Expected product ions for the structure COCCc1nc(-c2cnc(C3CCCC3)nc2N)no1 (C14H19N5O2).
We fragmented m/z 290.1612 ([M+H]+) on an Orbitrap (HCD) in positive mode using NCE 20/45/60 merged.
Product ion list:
[290.1614, 100] C14H20N5O2+
[204.1245, 40] C10H14N5+
[258.1350, 30] C13H16N5O+
[205.1085, 13] C10H13N4O+
[189.1136, 9] C10H13N4+
[230.1039, 4] C11H12N5O+
[162.0774, 4] C7H8N5+
[123.0550, 4]
[149.0696, 3] C6H7N5+
[136.0618, 2] C5H6N5+
